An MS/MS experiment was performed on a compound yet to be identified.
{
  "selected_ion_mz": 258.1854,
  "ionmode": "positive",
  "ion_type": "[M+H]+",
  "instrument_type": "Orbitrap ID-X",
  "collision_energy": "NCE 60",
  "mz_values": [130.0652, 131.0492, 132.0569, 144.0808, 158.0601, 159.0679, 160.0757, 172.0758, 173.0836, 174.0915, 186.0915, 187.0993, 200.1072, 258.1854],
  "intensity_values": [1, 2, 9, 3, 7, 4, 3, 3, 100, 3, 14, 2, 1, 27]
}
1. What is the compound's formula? C17H23NO
2. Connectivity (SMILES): CCCCCCCc1cc(=O)c2ccccc2n1C
3. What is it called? Schinifoline
4. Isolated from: Zanthoxylum schinifolium, Zanthoxylum simulans
